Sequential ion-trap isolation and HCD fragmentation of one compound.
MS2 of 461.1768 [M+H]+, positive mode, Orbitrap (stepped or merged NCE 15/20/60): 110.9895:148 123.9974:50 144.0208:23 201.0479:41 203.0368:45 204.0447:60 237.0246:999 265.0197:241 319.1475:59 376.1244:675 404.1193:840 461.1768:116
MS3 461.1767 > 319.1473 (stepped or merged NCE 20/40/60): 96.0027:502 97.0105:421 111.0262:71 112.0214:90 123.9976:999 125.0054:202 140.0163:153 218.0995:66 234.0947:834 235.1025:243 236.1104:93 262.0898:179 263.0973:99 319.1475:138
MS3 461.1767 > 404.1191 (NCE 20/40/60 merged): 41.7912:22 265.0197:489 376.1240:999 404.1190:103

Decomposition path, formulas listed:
C23H30ClN4O2S+ -(C6H7ClN2)-> C17H23N2O2S+
C23H30ClN4O2S+ -(C3H7N)-> C20H23ClN3O2S+
1. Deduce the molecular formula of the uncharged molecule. C23H29ClN4O2S
2. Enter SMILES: Cc1ncc(Cl)cc1NCc1ccc(C(=O)NC(CC2CCCC2)C(=O)NC2CC2)s1
